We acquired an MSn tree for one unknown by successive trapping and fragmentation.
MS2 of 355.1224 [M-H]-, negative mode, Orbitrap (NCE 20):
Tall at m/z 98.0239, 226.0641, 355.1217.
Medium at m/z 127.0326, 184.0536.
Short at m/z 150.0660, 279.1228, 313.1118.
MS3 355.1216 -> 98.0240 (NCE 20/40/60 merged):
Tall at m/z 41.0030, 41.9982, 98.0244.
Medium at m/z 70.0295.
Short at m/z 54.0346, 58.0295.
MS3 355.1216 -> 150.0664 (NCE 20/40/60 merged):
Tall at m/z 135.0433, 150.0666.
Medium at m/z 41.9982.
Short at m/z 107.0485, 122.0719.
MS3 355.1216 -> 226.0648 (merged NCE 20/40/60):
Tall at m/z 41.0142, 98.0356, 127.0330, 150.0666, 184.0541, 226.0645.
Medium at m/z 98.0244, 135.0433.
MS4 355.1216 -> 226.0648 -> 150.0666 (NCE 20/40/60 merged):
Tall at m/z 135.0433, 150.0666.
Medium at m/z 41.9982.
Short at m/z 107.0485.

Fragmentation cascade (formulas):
C18H19N4O2S- -(C14H15N3S)-> C4H4NO2-
C18H19N4O2S- -(C9H7N)-> C9H12N3O2S-
Formula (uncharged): C18H20N4O2S. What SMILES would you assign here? CC(=O)NC(Cc1c[nH]c2ccccc12)C(=O)Nc1nc(C)c(C)s1.
